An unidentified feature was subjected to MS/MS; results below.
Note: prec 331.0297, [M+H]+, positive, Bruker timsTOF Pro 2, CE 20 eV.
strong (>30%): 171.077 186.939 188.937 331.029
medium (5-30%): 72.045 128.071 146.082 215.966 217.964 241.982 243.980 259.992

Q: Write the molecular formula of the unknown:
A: C12H15BrN2O4
Q: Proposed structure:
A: o1c(Br)cc(C)c1C(=O)N1CC(OCC(=O)NC)C1
